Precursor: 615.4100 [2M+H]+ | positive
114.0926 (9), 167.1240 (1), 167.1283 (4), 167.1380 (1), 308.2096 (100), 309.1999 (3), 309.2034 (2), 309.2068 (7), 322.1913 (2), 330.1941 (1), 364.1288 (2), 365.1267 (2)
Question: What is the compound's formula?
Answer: C15H25N5O2
Question: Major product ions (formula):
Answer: 308.2096 C15H26N5O2+; 167.1283 C8H15N4+; 114.0926 C6H12NO+
Question: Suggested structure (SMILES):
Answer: COC1CC(C(=O)NCc2nnc3n2CCCCC3)N(C)C1
Question: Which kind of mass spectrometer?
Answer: Bruker timsTOF Pro 2
Question: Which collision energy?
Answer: 40 eV
Question: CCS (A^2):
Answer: 245.0
